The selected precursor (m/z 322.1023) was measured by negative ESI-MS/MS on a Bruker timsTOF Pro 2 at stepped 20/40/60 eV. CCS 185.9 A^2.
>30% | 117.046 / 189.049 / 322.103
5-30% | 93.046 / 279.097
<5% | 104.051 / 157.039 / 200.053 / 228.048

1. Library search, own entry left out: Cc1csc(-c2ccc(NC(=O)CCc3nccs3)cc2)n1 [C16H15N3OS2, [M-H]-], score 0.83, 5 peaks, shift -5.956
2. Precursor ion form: [M-H]-
3. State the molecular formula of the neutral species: C18H17N3OS
4. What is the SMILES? N(C(=O)CCc1ccccn1)c1ccc(-c2nc(C)cs2)cc1
